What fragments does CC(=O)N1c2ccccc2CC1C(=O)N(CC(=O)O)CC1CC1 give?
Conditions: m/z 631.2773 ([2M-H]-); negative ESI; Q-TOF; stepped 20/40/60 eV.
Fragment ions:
ms2 <- data.frame(mz = c(116.0510, 158.0611, 229.1349, 253.1350, 271.1456, 315.1358),
  intensity = c(13, 45, 10, 3, 12, 100),
  assignment = c("C8H6N-", "C10H8NO-", "C14H17N2O-", "C16H17N2O-", "C16H19N2O2-", "C17H19N2O4-"))
Collision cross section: 251.2
